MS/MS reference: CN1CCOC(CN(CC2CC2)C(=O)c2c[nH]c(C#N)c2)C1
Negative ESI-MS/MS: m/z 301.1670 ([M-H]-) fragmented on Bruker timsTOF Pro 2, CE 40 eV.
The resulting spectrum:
90.0233 / 100.0
91.0309 / 18.4
116.0260 / 4.2
118.0178 / 92.6
134.0363 / 7.8
144.0560 / 6.3
146.0354 / 51.6
160.0503 / 2.5
172.0512 / 45.1
186.0692 / 6.9
188.0811 / 5.8
200.0837 / 22.2
204.1134 / 2.4
227.1057 / 2.2
230.0944 / 7.2
301.1687 / 51.6
CCS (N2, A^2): 179.6
